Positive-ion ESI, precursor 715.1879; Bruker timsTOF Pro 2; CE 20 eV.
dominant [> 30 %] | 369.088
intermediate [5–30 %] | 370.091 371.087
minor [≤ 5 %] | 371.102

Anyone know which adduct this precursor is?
[2M+Na]+
Neutral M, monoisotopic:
346.0987
Write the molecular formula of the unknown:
C17H18N2O4S
